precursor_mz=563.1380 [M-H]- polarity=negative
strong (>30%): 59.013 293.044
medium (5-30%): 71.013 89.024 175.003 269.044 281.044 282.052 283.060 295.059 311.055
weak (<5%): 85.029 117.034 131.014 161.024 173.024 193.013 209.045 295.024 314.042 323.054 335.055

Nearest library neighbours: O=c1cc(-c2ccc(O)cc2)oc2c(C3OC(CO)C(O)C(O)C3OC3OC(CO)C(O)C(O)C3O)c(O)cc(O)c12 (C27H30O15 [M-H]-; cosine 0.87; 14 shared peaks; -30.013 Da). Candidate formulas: C23H22F6N4O6 (+1.6 ppm), C40H18F2N2 (+2.6 ppm), C36H24ClF3O (-2.7 ppm), C31H22ClFN6O2 (-4.3 ppm), C26H28O14 (-4.7 ppm); 384 CHNOPSFCl formulas within 5 ppm. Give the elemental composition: C26H28O14. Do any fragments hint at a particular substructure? 59.013 = acetate or sugar cross-ring ion. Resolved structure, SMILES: O=c1cc(-c2ccc(O)cc2)oc2cc(O)c(C3OC(CO)C(O)C(O)C3OC3OCC(O)C(O)C3O)c(O)c12. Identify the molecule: Isovitexin 2''-O-arabinoside. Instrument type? Orbitrap ID-X. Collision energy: 60% (normalized).
